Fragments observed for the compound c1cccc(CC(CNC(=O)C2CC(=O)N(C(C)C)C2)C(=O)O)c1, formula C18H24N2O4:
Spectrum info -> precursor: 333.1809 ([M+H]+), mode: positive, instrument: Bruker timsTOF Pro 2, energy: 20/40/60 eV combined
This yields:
Big peaks (30-100%): 117.071, 333.182, 145.066, 115.055, 315.171
Mid-size peaks (5-30%): 244.098, 262.108, 91.055, 129.067, 72.082, 84.045
